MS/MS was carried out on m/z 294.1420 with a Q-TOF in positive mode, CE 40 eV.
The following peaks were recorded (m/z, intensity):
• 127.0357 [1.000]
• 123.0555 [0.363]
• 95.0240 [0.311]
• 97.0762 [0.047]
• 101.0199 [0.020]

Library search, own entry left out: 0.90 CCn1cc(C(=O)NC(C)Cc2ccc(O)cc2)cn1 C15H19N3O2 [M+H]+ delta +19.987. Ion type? [M+H]+. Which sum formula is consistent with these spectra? C15H17F2N3O. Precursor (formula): C15H18F2N3O+. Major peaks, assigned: 127.0357 C7H5F2+, 123.0555 C6H7N2O+, 95.0240 C4H3N2O+. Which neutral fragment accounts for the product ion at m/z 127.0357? C8H13N3O. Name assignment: N-[2-(3,4-difluorophenyl)propyl]-1-ethyl-1H-pyrazole-4-carboxamide. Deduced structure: Fc1cc(C(C)CNC(=O)c2cnn(CC)c2)ccc1F.
